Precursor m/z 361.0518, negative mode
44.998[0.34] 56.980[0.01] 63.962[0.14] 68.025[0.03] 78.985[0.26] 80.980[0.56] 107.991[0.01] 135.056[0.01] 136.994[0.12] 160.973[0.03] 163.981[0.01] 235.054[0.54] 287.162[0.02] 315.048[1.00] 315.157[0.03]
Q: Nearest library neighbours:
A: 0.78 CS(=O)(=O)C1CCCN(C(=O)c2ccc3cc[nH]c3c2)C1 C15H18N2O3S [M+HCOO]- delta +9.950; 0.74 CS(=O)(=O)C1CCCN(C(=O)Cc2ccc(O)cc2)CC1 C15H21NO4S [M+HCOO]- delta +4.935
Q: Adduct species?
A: [M+HCOO]-
Q: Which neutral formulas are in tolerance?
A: C12H11ClF2N4O2 (-0.8 ppm), C7H12Cl2F2N8 (+1.9 ppm), C12H13FN2O5S (+2.1 ppm), C9H12ClF3N4O3 (-4.4 ppm), C12H16N2O4S2 (-4.9 ppm); 42 CHNOPSFCl formulas within 5 ppm
Q: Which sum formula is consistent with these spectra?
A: C12H16N2O4S2
Q: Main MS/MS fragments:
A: 315.048 C12H15N2O4S2-; 235.054 C11H11N2O2S-; 80.980 C4HS-; 78.985 CH3O2S-; 63.962 O2S-
Q: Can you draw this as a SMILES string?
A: CS(=O)(=O)c1cc(C(=O)NCC(=O)N2CCCC2)cs1
Q: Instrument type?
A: Orbitrap ID-X
Q: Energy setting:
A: merged NCE 15/20/60
